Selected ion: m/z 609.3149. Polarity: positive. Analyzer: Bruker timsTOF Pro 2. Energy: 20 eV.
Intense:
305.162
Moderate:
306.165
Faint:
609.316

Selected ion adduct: [2M+H]+
Neutral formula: C15H20N4O3
Identify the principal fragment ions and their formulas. 305.162 C15H21N4O3+
Index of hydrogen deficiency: 8
